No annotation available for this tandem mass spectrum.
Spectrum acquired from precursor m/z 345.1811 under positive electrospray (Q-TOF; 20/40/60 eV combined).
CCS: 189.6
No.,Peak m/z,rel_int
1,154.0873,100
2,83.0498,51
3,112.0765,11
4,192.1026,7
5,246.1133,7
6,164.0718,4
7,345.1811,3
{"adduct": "[M+H]+", "formula": "C19H24N2O4", "smiles": "COC(=O)c1cccc2c1CCCN2C(=O)CCNC(=O)C1CC1C"}
